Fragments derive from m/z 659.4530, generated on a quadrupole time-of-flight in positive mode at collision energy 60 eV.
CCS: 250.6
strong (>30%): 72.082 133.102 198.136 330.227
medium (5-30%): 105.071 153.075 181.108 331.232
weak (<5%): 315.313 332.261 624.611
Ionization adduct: [2M+H]+
Theoretical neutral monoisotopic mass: 329.2216
Top-ranked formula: C18H27N5O
Q: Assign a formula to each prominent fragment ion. 198.136 C8H16N5O+; 133.102 C10H13+; 72.082 C4H10N+
Ring/double-bond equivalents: 8
Annotated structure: Cc1cccc(C(C)(C)NC(=O)Nc2cnn(CCN(C)C)c2)c1
Give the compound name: 3-{1-[2-(dimethylamino)ethyl]-1H-pyrazol-4-yl}-1-[2-(3-methylphenyl)propan-2-yl]urea
